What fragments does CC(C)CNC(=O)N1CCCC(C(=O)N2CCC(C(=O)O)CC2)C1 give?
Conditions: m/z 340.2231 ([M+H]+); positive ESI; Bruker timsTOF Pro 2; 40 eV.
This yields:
strong (>30%): 84.081 [C5H10N+] 112.076 [C6H10NO+] 128.071 [C6H10NO2+] 130.087 [C6H12NO2+] 142.087 [C7H12NO2+] 156.066 [C7H10NO3+] 241.156 [C12H21N2O3+] 267.135 [C13H19N2O4+]
medium (5-30%): 110.060 [C6H8NO+] 211.145 [C11H19N2O2+] 212.130 [C11H18NO3+] 239.140 [C12H19N2O3+]
